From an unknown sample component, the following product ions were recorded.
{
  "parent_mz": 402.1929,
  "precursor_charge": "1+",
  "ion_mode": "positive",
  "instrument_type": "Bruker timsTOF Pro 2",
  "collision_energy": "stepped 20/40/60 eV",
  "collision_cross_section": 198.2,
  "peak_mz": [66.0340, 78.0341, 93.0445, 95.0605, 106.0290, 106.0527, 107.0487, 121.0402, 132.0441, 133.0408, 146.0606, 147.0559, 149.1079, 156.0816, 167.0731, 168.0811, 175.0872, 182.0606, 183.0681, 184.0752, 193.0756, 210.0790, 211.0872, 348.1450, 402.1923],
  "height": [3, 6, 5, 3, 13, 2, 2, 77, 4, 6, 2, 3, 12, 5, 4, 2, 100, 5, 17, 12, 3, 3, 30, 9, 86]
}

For [M+H]+ the neutral molecule weighs 402.1929 - 1.0073 = 401.1856.
Mass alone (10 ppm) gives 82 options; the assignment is C23H23N5O2, error +1.1 ppm, RDBE 15.
So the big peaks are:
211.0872 C13H11N2O+, loss of C10H13N3O
175.0872 C10H11N2O+, loss of C13H13N3O
149.1079 C9H13N2+, loss of C14H11N3O2
121.0402 C6H5N2O+, loss of C17H19N3O
106.0290 C6H4NO+, loss of C17H20N4O
Portions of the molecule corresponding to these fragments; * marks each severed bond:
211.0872 *Cc1cccc(NC(=O)c2ccncc2)c1
175.0872 *C(=O)c1ccc(NCC2CC2)nc1
149.1079 *c1ccc(NCC2CC2)nc1
121.0402 *NC(=O)c1ccncc1
Verdict: O=C(NCc1cccc(NC(=O)c2ccncc2)c1)c1ccc(NCC2CC2)nc1 (formula C23H23N5O2).
